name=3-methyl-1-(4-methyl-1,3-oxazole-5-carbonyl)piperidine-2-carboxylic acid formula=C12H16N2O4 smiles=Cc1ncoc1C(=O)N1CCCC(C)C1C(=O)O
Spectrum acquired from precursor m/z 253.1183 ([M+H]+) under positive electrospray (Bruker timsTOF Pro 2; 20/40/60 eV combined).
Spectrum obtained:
Intense: m/z 82.0298 [C4H4NO+]; 110.0242 [C5H4NO2+]; 207.1132 [C11H15N2O2+]
Moderate: m/z 98.0970 [C6H12N+]
